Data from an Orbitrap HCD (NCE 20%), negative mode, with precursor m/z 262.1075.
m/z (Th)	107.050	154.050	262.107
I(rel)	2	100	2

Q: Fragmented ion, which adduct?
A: [M-H]-
Q: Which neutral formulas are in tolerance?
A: C9H18ClN5O2 (-0.5 ppm), C9H17F4NO3 (+1.2 ppm), C7H14FN7O3 (+2.1 ppm), C12H19F2NOS (-2.9 ppm), C14H17NO4 (-3.7 ppm); 8 CHNOPSFCl formulas within 5 ppm
Q: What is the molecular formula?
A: C14H17NO4
Q: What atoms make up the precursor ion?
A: C14H16NO4-
Q: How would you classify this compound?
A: Benzene and substituted derivatives
Q: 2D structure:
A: O=C(O)C1CCCCN1C(=O)OCc1ccccc1
Q: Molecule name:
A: (S)-1-N-Cbz-Pipecolinic acid
